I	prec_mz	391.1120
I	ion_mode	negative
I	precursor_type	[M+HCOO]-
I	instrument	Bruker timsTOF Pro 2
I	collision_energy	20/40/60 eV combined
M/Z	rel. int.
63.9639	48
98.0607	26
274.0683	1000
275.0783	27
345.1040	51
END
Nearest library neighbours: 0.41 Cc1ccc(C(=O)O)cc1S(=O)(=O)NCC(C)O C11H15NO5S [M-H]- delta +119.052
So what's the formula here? C13H22N4O3S2
Assign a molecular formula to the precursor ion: C14H23N4O5S2-
So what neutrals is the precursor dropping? CH2O2 (formic acid from the adduct) to 345.1040
Present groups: amide, sulfone, tertiary amine, piperazine, thiazole
Elucidated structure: c1sc(N2CCN(CCS(=O)(=O)CCC(N)=O)CC2)nc1C
